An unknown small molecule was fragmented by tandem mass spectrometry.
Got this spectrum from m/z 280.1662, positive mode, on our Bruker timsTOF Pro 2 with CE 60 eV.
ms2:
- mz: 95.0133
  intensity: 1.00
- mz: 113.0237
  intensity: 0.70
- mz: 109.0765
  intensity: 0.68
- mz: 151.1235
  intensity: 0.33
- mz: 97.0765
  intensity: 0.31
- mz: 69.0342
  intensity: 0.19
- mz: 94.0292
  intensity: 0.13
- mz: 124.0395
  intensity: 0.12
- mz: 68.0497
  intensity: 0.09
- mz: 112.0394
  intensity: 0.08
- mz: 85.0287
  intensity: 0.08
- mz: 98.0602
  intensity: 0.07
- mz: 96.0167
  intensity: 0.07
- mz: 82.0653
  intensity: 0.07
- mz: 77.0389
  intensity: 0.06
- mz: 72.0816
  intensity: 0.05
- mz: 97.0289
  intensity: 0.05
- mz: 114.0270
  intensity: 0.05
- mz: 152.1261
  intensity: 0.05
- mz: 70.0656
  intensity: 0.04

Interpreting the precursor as [M+H]+ gives M = 280.1662 - 1.0073, i.e. 279.1589 Da.
A 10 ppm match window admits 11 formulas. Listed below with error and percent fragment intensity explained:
C14H21N3O3 +2.3 ppm, 96%
C9H22ClN7O +5.3 ppm, 69%
C8H22N7O2P +6.0 ppm, 66%
Fragment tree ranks C14H21N3O3 first (+2.3 ppm, RDBE 6).
Fragment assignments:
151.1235 C9H15N2+, loss of C5H7NO3
113.0237 C5H5O3+, loss of C9H17N3
109.0765 C6H9N2+, loss of C8H13NO3
97.0765 C5H9N2+, loss of C9H13NO3
95.0133 C5H3O2+, loss of C9H19N3O
94.0292 C5H4NO+, loss of C9H18N2O2
69.0342 C4H5O+, loss of C10H17N3O2
Identified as 1-{[3-(3,5-dimethyl-1H-pyrazol-1-yl)-2-methylpropyl]carbamoyl}cyclopropane-1-carboxylic acid (C14H21N3O3); SMILES: Cc1cc(C)n(CC(C)CNC(=O)C2(C(=O)O)CC2)n1
